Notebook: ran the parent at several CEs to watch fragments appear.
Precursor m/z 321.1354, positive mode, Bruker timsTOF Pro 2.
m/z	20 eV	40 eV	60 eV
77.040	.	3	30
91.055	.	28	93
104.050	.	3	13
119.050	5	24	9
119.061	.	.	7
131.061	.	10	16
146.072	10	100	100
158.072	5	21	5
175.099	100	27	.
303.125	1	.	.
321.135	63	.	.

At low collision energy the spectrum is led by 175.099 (C9H11N4+); at high energy, 146.072 (C8H8N3+) takes over.
Q: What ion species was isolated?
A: [M+H]+
Q: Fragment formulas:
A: 175.099 C9H11N4+, 158.072 C9H8N3+, 146.072 C8H8N3+, 119.050 C8H7O+, 104.050 C7H6N+, 91.055 C7H7+, 77.040 C6H5+
Q: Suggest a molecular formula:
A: C18H16N4O2
Q: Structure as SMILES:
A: c1cccc2c1OCC2C(=O)NCc1nncn1-c1ccccc1
